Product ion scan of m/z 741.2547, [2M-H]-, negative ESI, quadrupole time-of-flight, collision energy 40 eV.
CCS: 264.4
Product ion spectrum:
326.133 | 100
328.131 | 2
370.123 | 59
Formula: C19H21N3O3S
Precursor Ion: C38H41N6O6S2-
Smiles: O=C(O)c1ccn(-c2cccc(CNC(=O)C3CC4CCC(C3)S4)c2)n1
